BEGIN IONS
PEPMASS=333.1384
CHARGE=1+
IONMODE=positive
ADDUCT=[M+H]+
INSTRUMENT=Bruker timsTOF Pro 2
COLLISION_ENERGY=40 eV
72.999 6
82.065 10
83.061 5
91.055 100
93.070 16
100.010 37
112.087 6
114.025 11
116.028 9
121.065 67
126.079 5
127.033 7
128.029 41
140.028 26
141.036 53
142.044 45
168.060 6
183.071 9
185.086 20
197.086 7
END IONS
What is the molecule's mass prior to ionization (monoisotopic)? 332.1307
Parent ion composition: C16H21N4O2S+
For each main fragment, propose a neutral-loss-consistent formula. 142.044 C5H8N3S+; 121.065 C8H9O+; 91.055 C7H7+
Composition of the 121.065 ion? C8H9O+
If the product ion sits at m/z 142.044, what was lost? C11H13NO2
Give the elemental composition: C16H20N4O2S
Degree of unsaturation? 9
Detected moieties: amide; aniline nitrogen; benzene ring; piperazine
Give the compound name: 1-[4-(3-methyl-1,2,4-thiadiazol-5-yl)piperazin-1-yl]-2-(2-methylphenoxy)ethan-1-one
Output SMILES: O(CC(=O)N1CCN(c2nc(C)ns2)CC1)c1ccccc1C
